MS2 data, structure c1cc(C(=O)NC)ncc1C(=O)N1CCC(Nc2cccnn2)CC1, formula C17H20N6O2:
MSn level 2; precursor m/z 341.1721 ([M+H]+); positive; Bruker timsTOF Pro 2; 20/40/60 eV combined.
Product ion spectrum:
strong (>30%): 163.0509 341.1728
medium (5-30%): 78.0338 80.0496 96.0557 106.0290 108.0447 135.0559 246.1240
weak (<5%): 107.0606 282.1343 323.1621
